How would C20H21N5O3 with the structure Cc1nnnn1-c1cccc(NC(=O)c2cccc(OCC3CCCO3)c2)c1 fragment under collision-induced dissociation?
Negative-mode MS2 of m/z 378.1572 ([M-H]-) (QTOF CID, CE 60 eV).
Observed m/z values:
strong (>30%): 264.0792 172.0519 158.0362 145.0644 [C10H9O-]
medium (5-30%): 263.0704 [C17H11O3-] 249.0575 [C16H9O3-] 221.0651 92.0267
Ion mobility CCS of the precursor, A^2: 202.5
